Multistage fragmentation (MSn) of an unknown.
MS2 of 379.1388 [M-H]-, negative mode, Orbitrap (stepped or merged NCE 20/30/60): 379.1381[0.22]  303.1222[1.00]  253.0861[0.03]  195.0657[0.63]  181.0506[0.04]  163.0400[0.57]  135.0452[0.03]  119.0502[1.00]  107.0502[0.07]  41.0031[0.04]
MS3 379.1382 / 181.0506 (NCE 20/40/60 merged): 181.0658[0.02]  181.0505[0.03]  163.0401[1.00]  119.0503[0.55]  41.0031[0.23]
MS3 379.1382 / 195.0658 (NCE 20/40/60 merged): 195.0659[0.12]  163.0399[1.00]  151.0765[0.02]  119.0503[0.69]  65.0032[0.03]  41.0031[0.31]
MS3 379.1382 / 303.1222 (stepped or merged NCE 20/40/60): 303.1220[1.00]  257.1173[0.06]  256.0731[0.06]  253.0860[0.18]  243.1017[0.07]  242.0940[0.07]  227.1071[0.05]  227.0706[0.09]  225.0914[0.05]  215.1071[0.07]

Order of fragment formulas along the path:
C19H23O8-, minus C10H14O4 gives C9H9O4-
C19H23O8-, minus C9H12O4 gives C10H11O4-
C19H23O8-, minus C2H4O3 gives C17H19O5-
Molecular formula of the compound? C19H24O8
Known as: methyl 4-(4,6-dihydroxy-5-methoxy-2,5-dimethyl-3-oxocyclohexen-1-yl)oxy-2-hydroxy-3,6-dimethylbenzoate
Structural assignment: COC(=O)c1c(C)cc(OC2=C(C)C(=O)C(O)C(C)(OC)C2O)c(C)c1O
